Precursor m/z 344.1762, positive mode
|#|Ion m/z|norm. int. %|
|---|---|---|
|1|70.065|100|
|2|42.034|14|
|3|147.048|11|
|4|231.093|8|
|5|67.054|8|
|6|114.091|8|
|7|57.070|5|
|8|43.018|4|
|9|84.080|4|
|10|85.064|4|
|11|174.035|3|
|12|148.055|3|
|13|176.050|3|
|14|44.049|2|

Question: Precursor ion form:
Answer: [M+H]+
Question: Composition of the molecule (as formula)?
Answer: C19H22FN3O2
Question: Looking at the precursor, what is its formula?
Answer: C19H23FN3O2+
Question: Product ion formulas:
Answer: 231.093 C13H12FN2O+; 147.048 C9H6FN+; 114.091 C6H12NO+; 70.065 C4H8N+; 67.054 C5H7+; 57.070 C4H9+; 43.018 C2H3O+; 42.034 C2H4N+
Question: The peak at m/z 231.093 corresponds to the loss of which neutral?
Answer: C6H11NO
Question: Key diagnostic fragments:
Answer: 57.070 = butyl cation
Question: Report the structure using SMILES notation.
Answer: N1(C2CCOCC2)CCC1CNC(=O)c1cc(F)c2ncccc2c1
Question: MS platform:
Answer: Orbitrap ID-X
Question: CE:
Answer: NCE 60
